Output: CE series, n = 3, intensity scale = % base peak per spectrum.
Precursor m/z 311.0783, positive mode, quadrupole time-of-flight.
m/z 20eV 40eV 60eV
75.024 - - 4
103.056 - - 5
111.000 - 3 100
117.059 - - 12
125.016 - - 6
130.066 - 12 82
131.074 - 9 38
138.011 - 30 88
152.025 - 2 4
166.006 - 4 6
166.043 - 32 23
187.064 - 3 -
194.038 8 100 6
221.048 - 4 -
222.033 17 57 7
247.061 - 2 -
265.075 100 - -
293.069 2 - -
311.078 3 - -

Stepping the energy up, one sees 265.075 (C13H14ClN2O2+) lose its lead to 111.000 (C6H4Cl+).
{"adduct": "[M+H]+", "formula": "C14H15ClN2O4", "smiles": "CC(NC(=O)C1CCN(c2cccc(Cl)c2)C1=O)C(=O)O", "name": "(2S)-2-{[1-(3-chlorophenyl)-2-oxopyrrolidin-3-yl]formamido}propanoic acid"}
